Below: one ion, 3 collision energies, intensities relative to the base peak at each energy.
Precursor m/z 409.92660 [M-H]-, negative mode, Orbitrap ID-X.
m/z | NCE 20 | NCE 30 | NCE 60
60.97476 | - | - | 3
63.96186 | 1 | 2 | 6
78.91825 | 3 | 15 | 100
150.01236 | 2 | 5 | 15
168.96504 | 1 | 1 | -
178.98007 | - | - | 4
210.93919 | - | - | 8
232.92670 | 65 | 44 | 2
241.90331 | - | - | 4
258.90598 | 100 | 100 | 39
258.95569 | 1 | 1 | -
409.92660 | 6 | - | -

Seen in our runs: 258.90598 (C8H4BrO3S-) tops the low-energy scan, 78.91825 (Br-) tops the high-energy scan.
MS2 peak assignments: 258.90598 C8H4BrO3S-; 232.92670 C7H6BrO2S-; 78.91825 Br-. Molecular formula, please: C14H10BrN3O3S2. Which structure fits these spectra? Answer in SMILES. O=C(CS(=O)(=O)c1ccc(Br)cc1)Nc1cccc2nsnc12.
